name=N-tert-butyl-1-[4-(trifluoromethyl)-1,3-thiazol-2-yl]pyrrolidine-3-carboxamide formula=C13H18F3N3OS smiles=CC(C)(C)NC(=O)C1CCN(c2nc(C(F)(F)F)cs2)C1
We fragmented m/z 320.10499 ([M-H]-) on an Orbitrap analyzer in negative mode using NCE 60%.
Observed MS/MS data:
mass | Height | assignment
:--- | :--- | :---
140.10727 | 100 | 
165.98091 | 40 | 
41.99807 | 11 | CNO-
84.04486 | 9 | C4H6NO-
